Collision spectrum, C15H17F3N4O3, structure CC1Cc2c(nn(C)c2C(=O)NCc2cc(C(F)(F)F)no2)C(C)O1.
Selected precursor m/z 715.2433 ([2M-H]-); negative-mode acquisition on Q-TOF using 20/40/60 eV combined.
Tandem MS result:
357.1184 100
262.1199 40
174.1034 9
207.1139 5
165.1042 3
208.1088 2
